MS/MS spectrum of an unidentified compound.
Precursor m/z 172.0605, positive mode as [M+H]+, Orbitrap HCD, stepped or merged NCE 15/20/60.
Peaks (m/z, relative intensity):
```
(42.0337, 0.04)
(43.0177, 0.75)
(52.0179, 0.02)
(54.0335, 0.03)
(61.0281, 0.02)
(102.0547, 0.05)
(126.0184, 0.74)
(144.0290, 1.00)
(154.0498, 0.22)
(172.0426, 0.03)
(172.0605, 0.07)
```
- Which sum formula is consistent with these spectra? C7H9NO4
- What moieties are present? carboxylic acid
- Identify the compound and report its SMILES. CCOc1oc(C)nc1C(=O)O
